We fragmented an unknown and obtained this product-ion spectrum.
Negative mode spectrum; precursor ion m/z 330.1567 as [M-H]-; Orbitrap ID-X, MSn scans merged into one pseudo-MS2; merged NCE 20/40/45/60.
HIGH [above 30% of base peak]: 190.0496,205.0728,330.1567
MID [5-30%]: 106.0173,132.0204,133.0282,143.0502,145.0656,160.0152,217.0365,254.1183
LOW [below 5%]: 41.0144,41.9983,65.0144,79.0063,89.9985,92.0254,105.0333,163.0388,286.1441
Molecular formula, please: C16H21N5O3. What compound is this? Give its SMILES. Cn1c(=O)c2cc(NC(=O)CCC3CCNC3)cnc2n(C)c1=O.
